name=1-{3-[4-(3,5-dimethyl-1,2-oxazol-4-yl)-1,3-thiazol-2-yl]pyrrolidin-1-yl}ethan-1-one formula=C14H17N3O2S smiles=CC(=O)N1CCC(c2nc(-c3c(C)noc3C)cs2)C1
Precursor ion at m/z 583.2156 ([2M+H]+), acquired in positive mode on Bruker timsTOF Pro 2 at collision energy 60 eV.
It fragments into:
154.033 (9.8) 181.044 (6.1) 221.075 (94.7) 233.075 (10.7) 250.102 (100.0) 292.111 (53.1)
